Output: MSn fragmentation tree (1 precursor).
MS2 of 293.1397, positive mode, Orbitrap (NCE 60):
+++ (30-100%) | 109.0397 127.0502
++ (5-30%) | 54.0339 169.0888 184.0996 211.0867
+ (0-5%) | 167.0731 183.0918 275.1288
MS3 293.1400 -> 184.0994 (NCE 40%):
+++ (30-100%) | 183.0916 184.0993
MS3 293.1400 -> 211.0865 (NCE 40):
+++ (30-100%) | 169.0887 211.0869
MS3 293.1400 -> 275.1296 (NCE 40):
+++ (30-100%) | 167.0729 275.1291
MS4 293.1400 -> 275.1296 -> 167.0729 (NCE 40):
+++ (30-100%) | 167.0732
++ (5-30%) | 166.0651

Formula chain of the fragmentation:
C17H17N4O+ -(C5H5N2O)-> C12H12N2+
C17H17N4O+ -(C4H6N2)-> C13H11N2O+
C17H17N4O+ -(H2O)-> C17H15N4+ -(C5H6N3)-> C12H9N+
adduct: [M+H]+
formula: C17H16N4O
smiles: Cn1ccc(C(=O)Nc2ccc(Cc3ccncc3)cc2)n1
